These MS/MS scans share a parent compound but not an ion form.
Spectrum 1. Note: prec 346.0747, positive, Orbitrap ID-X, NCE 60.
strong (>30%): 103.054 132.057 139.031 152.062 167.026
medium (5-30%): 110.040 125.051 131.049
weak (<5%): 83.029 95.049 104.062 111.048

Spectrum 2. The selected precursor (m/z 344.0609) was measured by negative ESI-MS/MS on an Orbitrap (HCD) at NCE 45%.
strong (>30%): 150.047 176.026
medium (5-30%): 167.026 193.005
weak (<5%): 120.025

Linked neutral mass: 345.0674 from 346.0747 as [M+H]+; 345.0682 from 344.0609 as [M-H]-
Question: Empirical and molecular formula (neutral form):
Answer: C17H13ClFN3O2
Question: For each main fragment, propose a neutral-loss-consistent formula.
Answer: from the [M-H]- precursor, 193.005 C10H6ClO2-, 150.047 C7H5FN3-
Question: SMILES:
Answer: c1c(F)ccc2[nH]nc(NC(=O)C3CCOc4ccc(Cl)cc43)c12
